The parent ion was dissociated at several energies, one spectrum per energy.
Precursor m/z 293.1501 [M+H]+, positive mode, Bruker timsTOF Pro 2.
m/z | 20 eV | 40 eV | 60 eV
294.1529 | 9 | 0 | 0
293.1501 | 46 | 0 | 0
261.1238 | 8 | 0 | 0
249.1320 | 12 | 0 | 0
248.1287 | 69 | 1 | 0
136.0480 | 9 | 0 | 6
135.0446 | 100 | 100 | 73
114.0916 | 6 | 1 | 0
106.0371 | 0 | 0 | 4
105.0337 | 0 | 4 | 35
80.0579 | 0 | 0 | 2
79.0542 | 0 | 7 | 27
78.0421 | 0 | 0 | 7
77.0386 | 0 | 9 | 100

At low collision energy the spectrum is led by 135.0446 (C8H7O2+); at high energy, 77.0386 (C6H5+) takes over.
Assign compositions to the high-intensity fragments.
248.1287 C14H18NO3+, 135.0446 C8H7O2+, 105.0337 C7H5O+, 79.0542 C6H7+, 77.0386 C6H5+
Identify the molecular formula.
C15H20N2O4
SMILES:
COCC1(C(N)=O)CCCN1Cc1cccc2c1OCO2
What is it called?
1-[(1,3-dioxaindan-4-yl)methyl]-2-(methoxymethyl)pyrrolidine-2-carboxamide
